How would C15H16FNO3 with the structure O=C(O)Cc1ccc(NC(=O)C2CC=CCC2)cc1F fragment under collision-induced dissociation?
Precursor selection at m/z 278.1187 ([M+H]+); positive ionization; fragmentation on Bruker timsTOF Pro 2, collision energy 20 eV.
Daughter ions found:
mz RA
278.119 100
196.041 82
232.114 27
83.086 13
168.046 9
124.056 9
170.062 6
150.036 6
81.071 6
126.036 6
260.109 4
250.125 3
109.065 2
Ion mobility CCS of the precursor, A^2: 167.7
